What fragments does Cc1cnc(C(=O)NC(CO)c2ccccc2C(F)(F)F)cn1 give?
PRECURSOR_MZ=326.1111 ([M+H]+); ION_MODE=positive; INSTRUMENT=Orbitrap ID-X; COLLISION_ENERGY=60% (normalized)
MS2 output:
52.0179	5
66.0335	14
91.0538	23	C7H7+
93.0444	3	C5H5N2+
95.0600	2	C5H7N2+
111.0549	100
119.0487	8	C8H7O+
120.0552	5	C6H6N3+
121.0443	3
128.0491	3
139.0498	13
141.0507	40	C8H7F2+
148.0553	15
